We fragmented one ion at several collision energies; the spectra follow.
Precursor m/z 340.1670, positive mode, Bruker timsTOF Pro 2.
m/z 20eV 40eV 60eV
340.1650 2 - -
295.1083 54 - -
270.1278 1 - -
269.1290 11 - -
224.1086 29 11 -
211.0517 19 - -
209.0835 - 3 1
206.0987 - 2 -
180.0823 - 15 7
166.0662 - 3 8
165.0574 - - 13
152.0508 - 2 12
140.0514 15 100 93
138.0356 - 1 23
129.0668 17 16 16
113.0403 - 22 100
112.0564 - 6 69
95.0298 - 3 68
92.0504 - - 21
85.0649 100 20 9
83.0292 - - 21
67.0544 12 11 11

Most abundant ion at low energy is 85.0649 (C5H9O+); at high energy it is 113.0403 (C6H6FO+).
{"adduct": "[M+H]+", "formula": "C16H22FN3O4", "smiles": "CCNC(=O)NC(=O)CNc1cc(F)ccc1OCC1CCCO1"}
